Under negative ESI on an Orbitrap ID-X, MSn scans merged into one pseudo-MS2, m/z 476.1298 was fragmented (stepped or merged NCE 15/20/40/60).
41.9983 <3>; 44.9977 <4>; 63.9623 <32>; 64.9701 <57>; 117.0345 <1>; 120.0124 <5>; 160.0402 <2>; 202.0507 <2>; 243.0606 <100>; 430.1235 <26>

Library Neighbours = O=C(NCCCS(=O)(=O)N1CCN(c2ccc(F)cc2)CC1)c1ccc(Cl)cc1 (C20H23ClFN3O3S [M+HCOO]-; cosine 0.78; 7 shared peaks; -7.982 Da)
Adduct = [M+HCOO]-
Candidate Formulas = C21H22FN3O4S (+0.2 ppm), C11H26ClF3N5O5P (+0.9 ppm), C23H24Cl2FN3 (-3.6 ppm), C23H23ClFNO4 (+3.8 ppm), C19H28Cl2N3O2P (+4.6 ppm); 108 CHNOPSFCl formulas within 5 ppm
Formula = C21H22FN3O4S
Smiles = O=C(NCCS(=O)(=O)N1CCN(c2ccccc2F)CC1)c1cc2ccccc2o1
